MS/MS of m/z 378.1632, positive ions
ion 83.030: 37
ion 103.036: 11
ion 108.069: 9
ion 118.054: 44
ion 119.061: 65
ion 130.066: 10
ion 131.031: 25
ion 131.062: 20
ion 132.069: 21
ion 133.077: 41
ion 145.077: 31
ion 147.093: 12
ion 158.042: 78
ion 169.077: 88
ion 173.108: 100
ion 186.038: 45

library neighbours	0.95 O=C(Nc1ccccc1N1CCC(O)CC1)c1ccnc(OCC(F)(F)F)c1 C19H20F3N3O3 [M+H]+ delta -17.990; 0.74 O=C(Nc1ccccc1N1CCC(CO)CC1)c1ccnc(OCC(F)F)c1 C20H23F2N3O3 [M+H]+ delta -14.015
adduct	[M+H]+
candidate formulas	C12H27ClF2N5O2P (+0.1 ppm), C11H28FN5O4S2 (-2.0 ppm), C19H21F2N3O3 (+2.2 ppm), C15H25F5NO2P (+4.3 ppm), C14H21F6N3O2 (+5.6 ppm); 95 CHNOPSFCl formulas within 10 ppm
formula	C19H21F2N3O3
precursor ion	C19H22F2N3O3+
fragments	186.038 C8H6F2NO2+; 158.042 C7H6F2NO+; 108.069 C6H8N2+; 83.030 C2H5F2O+
groups	amide, alcohol, aniline nitrogen, benzene ring, pyridine, piperidine
smiles	O=C(Nc1ccccc1N1CCC(O)CC1)c1ccnc(OCC(F)F)c1
name	2-(2,2-difluoroethoxy)-N-[2-(4-hydroxypiperidin-1-yl)phenyl]pyridine-4-carboxamide
instrument	Bruker timsTOF Pro 2
collision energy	60 eV
ccs	193.4
